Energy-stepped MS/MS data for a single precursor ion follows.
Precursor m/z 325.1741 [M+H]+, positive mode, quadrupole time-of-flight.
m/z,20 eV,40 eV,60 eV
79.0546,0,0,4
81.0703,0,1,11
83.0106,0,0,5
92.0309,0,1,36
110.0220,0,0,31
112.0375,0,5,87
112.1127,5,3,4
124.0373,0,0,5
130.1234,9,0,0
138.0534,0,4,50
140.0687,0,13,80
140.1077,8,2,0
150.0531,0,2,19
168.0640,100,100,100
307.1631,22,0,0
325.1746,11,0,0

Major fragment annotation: 307.1631 C14H22F3N2O2+, 168.0640 C6H9F3NO+, 150.0531 C6H7F3N+, 140.0687 C5H9F3N+, 138.0534 C5H7F3N+, 112.0375 C3H5F3N+, 110.0220 C3H3F3N+, 92.0309 C3H4F2N+
Molecular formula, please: C14H23F3N2O3
Write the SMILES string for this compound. C1OCCN(CC(F)(F)F)C1C(=O)N(C)CC1(O)CCCC1
